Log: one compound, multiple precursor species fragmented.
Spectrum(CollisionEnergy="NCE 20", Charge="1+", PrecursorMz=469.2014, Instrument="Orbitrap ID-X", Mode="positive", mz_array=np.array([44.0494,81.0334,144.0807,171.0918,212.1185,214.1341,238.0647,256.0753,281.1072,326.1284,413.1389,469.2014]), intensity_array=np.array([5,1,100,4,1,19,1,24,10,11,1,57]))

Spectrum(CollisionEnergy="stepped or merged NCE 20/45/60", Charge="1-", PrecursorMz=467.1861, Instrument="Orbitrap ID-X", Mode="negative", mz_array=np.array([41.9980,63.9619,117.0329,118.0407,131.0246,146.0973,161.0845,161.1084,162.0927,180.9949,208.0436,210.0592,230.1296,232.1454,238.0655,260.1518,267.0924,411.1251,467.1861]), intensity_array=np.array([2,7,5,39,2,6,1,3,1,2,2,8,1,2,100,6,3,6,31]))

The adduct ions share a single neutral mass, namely 468.1941 from 469.2014 as [M+H]+, 468.1934 from 467.1861 as [M-H]-.
- Molecular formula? C23H28N6O3S
- Assigned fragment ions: from the [M-H]- precursor, 411.1251 C19H19N6O3S-; 238.0655 C10H12N3O2S-; 146.0973 C10H12N-; 118.0407 C6H4N3-; 63.9619 O2S-
- Which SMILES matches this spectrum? CCC(C)n1nnc2cc(S(=O)(=O)N(C)CC(=O)NCCc3c[nH]c4ccccc34)ccc21
